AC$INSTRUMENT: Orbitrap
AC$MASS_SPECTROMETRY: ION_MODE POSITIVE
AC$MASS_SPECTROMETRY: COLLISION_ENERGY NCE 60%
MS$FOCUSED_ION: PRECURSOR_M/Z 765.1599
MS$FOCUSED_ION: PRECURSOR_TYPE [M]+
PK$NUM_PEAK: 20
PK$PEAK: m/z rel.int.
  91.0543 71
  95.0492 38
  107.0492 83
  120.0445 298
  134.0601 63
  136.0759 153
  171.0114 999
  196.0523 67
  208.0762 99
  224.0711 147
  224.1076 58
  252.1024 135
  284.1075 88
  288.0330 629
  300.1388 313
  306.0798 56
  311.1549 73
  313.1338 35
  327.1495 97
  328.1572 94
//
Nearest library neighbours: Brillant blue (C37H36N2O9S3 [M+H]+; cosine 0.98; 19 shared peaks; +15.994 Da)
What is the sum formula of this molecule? C37H37N2O10S3+
Which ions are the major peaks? 306.0798 C15H16NO4S+; 171.0114 C7H7O3S+; 95.0492 C6H7O+; 91.0543 C7H7+
Substructure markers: 91.0543 = benzyl/tropylium
functional_groups: phenol; aniline nitrogen; sulfonic acid; benzene ring
Elucidated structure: CCN(Cc1cccc(S(=O)(=O)O)c1)c1ccc(C(=C2C=CC(=[N+](CC)Cc3cccc(S(=O)(=O)O)c3)C=C2)c2ccc(O)cc2S(=O)(=O)O)cc1
